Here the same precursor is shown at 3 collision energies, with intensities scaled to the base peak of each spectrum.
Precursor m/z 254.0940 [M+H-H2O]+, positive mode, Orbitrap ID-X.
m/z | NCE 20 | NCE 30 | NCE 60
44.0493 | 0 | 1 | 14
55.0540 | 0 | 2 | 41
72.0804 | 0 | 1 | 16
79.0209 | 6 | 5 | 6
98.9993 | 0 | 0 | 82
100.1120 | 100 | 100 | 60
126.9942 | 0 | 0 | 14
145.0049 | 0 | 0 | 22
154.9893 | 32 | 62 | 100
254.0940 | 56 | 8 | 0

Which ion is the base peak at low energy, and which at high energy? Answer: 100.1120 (C6H14N+) and 154.9893 (C7H4ClO2+), respectively.
- Which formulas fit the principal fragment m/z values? 154.9893 C7H4ClO2+, 126.9942 C6H4ClO+, 100.1120 C6H14N+, 98.9993 C5H4Cl+, 72.0804 C4H10N+, 55.0540 C4H7+, 44.0493 C2H6N+
- what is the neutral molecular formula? C13H18ClNO3
- Candidate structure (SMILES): CCN(CC(C)(C)O)C(=O)c1cc(Cl)ccc1O
